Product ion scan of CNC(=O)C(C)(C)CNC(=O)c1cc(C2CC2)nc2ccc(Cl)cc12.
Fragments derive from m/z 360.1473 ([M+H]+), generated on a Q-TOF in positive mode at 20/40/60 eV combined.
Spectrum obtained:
[167.0740,11%] [C12H9N+]  [188.0269,4%] [C11H7ClN+]  [202.0427,9%] [C12H9ClN+]  [203.0504,77%]  [230.0376,7%] [C13H9ClNO+]  [259.0646,71%] [C14H12ClN2O+]  [329.1057,8%] [C18H18ClN2O2+]  [360.1481,100%] [C19H23ClN3O2+]
Collision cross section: 191.1
